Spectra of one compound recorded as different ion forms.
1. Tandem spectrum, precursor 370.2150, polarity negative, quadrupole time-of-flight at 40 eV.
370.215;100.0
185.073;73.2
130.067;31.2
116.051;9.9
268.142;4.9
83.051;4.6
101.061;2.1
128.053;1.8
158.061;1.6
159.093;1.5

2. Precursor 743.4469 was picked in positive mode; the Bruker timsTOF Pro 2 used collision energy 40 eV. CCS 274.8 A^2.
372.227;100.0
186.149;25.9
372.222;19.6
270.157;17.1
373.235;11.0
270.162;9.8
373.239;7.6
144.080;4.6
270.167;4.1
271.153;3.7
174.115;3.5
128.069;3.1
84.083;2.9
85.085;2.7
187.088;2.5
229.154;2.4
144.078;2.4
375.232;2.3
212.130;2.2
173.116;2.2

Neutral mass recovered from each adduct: 371.2223 from 370.2150 as [M-H]-, 371.2198 from 743.4469 as [2M+H]+.
What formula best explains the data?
C21H29N3O3
Assign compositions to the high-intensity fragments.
from the [2M+H]+ precursor, 372.227 C21H30N3O3+; 270.162 C16H20N3O+; 186.149 C10H20NO2+; 144.080 C10H10N+; 128.069 C6H10NO2+
Candidate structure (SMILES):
O=C(NCCc1c[nH]c2ccccc12)N1CCC(OCC2CCCO2)CC1
Common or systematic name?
N-[2-(1H-indol-3-yl)ethyl]-4-[(oxolan-2-yl)methoxy]piperidine-1-carboxamide
